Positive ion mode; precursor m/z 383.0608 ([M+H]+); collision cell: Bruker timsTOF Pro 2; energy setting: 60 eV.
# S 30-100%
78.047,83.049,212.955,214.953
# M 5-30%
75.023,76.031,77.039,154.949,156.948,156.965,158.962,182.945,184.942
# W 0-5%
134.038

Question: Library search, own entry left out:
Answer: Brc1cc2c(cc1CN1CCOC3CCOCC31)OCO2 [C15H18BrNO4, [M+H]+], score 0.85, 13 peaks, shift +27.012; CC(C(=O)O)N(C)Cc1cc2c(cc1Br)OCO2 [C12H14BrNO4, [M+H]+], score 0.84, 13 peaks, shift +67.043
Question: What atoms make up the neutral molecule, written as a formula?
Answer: C16H19BrN2O4
Question: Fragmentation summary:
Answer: 212.955 C8H6BrO2+, 83.049 C5H7O+, 78.047 C6H6+
Question: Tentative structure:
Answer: CC1CC1C(=O)NCCC(=O)NCc1cc(Br)c2c(c1)OCO2
